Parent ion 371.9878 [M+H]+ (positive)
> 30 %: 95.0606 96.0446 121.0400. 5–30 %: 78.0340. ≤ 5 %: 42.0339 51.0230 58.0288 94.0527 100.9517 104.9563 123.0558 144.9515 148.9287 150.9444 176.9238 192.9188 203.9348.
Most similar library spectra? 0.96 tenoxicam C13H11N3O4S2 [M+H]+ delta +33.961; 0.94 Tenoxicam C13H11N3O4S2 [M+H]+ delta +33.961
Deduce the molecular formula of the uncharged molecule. C13H10ClN3O4S2
Note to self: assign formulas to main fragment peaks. 121.0400 C6H5N2O+, 95.0606 C5H7N2+, 78.0340 C5H4N+
Which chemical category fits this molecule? Amino acids, peptides, and analogues
Groups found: amide, sulfonamide, pyridine, thiophene, aryl chloride
Report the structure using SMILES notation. CN1C(C(=O)Nc2ccccn2)=C(O)c2sc(Cl)cc2S1(=O)=O
Chemical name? Lornoxicam
Instrument: Orbitrap ID-X
Which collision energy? 60% (normalized)
